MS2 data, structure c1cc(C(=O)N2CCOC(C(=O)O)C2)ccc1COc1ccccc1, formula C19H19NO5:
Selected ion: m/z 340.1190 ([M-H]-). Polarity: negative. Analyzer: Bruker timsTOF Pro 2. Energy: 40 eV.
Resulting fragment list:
30-100%: 93.034, 134.036, 146.063, 159.070, 252.102. 5-30%: 159.066, 177.076, 227.072, 270.115, 340.117. 0-5%: 247.086.
Ion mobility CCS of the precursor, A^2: 204.6
